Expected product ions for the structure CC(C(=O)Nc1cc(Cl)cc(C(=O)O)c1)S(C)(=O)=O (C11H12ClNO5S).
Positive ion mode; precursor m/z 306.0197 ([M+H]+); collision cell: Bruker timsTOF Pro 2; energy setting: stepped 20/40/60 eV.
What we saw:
m/z:
288.0092 209.0238 208.0169 181.0293 172.0169 166.0059 154.0059 153.0339 152.0267 146.0602 135.0114 128.0498 126.0108 118.0657 117.0578 99.0001 93.0580 90.0341 78.9852 62.9903
RelativeIntensity:
90 18 16 5 37 6 100 10 5 12 51 3 41 4 6 14 9 9 11 3
ann:
[C11H11ClNO4S+] [C10H8ClNO2+] [C10H7ClNO2+] - [C7H7ClNO2+] [C8H5ClNO+] [C7H5ClNO+] - [C8H7ClN+] [C9H8NO+] [C4H7O3S+] - [C6H5ClN+] - - - [C6H7N+] [C6H4N+] [CH3O2S+] [CH3OS+]
